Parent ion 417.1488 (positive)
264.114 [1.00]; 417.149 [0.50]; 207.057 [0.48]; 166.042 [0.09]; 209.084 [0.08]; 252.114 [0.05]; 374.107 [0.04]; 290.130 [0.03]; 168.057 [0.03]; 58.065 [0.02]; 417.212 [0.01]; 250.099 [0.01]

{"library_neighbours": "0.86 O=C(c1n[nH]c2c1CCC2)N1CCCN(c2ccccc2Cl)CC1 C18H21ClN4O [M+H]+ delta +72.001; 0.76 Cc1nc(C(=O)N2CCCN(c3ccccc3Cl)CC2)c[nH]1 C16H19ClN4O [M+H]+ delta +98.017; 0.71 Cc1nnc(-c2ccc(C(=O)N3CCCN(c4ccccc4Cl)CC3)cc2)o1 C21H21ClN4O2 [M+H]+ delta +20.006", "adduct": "[M+H]+", "formula": "C21H22ClFN4O2", "precursor_ion": "C21H23ClFN4O2+", "fragments": "264.114 C13H15FN3O2+; 252.114 C12H15FN3O2+; 209.084 C11H14ClN2+; 207.057 C10H8FN2O2+; 166.042 C9H9ClN+", "smiles": "O=C(c1cc(N2CCNC2=O)ccc1F)N1CCCN(c2ccccc2Cl)CC1", "instrument": "Orbitrap ID-X", "collision_energy": "20% (normalized)"}
